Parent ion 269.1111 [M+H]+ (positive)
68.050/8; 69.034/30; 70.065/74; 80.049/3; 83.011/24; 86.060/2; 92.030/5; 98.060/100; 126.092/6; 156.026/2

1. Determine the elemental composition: C10H15F3N2O3
2. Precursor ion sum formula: C10H16F3N2O3+
3. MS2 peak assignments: 98.060 C5H8NO+, 83.011 C2H2F3+, 70.065 C4H8N+, 69.034 C4H5O+, 68.050 C4H6N+
4. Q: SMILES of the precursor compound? O=C(NCCCN1CCCC1=O)OCC(F)(F)F
5. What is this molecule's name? 2,2,2-trifluoroethyl N-[3-(2-oxopyrrolidin-1-yl)propyl]carbamate
6. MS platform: Bruker timsTOF Pro 2
7. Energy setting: 60 eV
8. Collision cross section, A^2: 153.6
